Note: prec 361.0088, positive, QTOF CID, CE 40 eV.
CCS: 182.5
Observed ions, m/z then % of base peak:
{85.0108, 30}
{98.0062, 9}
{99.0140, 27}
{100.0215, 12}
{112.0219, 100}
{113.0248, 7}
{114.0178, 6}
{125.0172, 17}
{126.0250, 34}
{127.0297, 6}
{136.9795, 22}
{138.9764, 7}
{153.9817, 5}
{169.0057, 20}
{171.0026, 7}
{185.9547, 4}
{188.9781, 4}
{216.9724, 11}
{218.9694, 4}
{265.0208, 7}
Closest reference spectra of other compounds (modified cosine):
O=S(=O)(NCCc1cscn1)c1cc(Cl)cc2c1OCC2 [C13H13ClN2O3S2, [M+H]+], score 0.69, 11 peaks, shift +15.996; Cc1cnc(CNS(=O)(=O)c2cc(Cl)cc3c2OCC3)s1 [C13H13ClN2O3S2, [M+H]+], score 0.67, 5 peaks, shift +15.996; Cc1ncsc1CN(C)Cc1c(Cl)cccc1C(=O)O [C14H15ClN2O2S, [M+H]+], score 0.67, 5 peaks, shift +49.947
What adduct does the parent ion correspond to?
[M+H]+
Which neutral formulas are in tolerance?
C10H14ClFN2O5S2 (-0.4 ppm), C8H16ClF2O7PS (+1.2 ppm), C12H9ClF4O6 (-2.4 ppm), C13H13ClN2O4S2 (+2.8 ppm); 169 CHNOPSFCl formulas within 10 ppm
Identify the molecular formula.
C13H13ClN2O4S2
Q: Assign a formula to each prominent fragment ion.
126.0250 C5H6N2S+; 112.0219 C5H6NS+; 99.0140 C4H5NS+
What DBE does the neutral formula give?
8
2D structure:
COC(=O)c1ccc(S(=O)(=O)NCCc2cscn2)cc1Cl
